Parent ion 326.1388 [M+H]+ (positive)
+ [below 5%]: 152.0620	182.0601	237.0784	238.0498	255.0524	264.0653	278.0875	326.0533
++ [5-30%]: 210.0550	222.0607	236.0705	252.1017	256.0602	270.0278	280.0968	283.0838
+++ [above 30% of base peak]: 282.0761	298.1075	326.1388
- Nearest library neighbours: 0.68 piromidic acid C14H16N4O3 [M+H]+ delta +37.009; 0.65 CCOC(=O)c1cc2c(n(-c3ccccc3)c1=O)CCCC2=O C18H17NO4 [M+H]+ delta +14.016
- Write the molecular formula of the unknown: C19H19NO4
- Product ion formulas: 298.1075 C17H16NO4+; 282.0761 C16H12NO4+; 256.0602 C14H10NO4+
- Functional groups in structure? ester, benzene ring, pyridine
- Inferred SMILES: CCOC(=O)c1cc2c(=O)c3cc(C(C)C)ccc3oc2nc1C
- Instrument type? Orbitrap ID-X, MSn scans merged into one pseudo-MS2
- Energy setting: merged NCE 20/40/45/60
